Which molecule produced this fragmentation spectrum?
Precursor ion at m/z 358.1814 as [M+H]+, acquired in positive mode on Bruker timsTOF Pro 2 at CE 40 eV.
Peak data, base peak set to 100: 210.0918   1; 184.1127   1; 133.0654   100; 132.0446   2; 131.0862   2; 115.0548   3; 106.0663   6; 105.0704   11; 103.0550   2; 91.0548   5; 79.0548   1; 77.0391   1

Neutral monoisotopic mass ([M+H]+): 358.1814 - 1.0073 = 357.1741 Da
Mass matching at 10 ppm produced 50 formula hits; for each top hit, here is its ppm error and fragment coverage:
C17H23N7S +1.6 ppm, 100%
C24H23NO2 +3.5 ppm, 100%
C19H24ClN5 +5.9 ppm, 100%
C19H21F2N5 -6.7 ppm, 100%
Fragment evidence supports C24H23NO2 and C17H23N7S equally; accepted formula C24H23NO2 at +3.5 ppm with RDBE 14.
Explained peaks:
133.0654 C9H9O+, loss of C15H15NO
115.0548 C9H7+, loss of C15H17NO2
106.0663 C7H8N+, loss of C17H16O2
105.0704 C8H9+, loss of C16H15NO2
91.0548 C7H7+, loss of C17H17NO2; benzyl/tropylium
Pieces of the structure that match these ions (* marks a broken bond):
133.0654 *C1OCCc2ccccc21
106.0663 *Cc1ccccc1N*
105.0704 *CCc1ccccc1*
91.0548 *Cc1ccccc1
The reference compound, O=C(CC1OCCc2ccccc21)Nc1ccccc1Cc1ccccc1, has the formula C24H23NO2.
